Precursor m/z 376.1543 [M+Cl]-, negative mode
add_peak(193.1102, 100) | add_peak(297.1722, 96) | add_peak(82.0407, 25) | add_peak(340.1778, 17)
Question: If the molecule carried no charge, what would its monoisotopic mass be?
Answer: 341.1852
Question: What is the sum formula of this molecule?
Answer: C18H23N5O2
Question: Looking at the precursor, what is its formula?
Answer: C18H23ClN5O2-
Question: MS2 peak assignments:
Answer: 340.1778 C18H22N5O2-; 297.1722 C17H21N4O-; 193.1102 C9H13N4O-; 82.0407 C3H4N3-
Question: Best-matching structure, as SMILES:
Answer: NC(=O)N1CCCC(C(=O)Nc2ccnn2CCc2ccccc2)C1
Question: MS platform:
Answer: Bruker timsTOF Pro 2
Question: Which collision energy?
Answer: stepped 20/40/60 eV
Question: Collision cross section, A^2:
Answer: 187.8
